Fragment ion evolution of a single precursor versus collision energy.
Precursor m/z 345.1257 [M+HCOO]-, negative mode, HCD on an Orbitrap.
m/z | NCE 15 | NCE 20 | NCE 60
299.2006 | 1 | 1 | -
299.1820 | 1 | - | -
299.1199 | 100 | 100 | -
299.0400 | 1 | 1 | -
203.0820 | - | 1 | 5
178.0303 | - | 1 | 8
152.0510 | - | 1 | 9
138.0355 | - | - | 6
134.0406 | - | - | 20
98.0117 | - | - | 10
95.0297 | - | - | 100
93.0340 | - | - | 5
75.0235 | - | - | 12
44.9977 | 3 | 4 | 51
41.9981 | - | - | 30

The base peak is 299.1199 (C17H16FN2O2-) when the collision energy is low and 95.0297 (C6H4F-) when it is high.
Formula	C17H17FN2O2
Smiles	CC(NC(=O)CNC(=O)c1cccc(F)c1)c1ccccc1
